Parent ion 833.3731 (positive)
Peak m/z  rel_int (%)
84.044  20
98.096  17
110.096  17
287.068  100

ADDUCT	[M+H]+
FORMULA	C43H48N10O8
SMILES	CC(=O)c1c(C)c2cnc(Nc3ccc(N4CCN(CCCCNC(=O)COc5cccc6c5C(=O)N(C5CCC(=O)NC5=O)C6=O)CC4)cn3)nc2n(C2CCCC2)c1=O
NAME	BSJ-03-204
INSTRUMENT	Orbitrap ID-X
COLLISION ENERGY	NCE 45%
